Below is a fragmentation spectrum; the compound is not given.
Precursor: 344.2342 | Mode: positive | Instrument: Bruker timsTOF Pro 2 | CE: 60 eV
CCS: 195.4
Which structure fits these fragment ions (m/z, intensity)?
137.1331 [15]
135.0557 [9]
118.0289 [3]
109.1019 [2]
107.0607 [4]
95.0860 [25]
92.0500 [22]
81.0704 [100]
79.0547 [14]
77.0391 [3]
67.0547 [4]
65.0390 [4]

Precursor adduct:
[M+H]+
Which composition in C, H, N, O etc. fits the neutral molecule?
C20H29N3O2
Annotation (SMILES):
N(C)(C)C(=O)c1ccc(C(=O)NC2CC3CCC2(C)C3(C)C)c(C)n1
